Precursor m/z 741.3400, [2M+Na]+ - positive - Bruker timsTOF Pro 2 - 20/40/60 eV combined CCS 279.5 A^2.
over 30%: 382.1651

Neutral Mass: 359.1746
Formula: C21H21N5O
Precursor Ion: C42H42N10NaO2+
